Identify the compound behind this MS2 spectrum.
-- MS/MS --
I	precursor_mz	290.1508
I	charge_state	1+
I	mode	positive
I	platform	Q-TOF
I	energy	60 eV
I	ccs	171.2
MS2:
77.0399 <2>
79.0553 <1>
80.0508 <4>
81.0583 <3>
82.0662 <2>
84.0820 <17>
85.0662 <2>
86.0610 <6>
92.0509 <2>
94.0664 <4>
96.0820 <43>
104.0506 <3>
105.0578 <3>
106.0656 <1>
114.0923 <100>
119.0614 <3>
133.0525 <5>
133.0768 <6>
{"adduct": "[M+H]+", "formula": "C15H19N3O3", "smiles": "O=C1CN(C(=O)CN2CCCC(O)C2)c2ccccc2N1", "name": "4-[2-(3-hydroxypiperidin-1-yl)acetyl]-1,2,3,4-tetrahydroquinoxalin-2-one"}
